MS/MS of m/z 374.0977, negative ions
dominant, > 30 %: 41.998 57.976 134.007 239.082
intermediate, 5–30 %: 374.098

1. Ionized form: [M-H]-
2. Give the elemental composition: C21H17N3O2S
3. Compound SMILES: C(CNC(=O)c1nc2ccccc2s1)NC(=O)c1cccc2ccccc12
4. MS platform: Orbitrap ID-X, MSn scans merged into one pseudo-MS2
5. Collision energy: NCE 15/20/40/60 merged
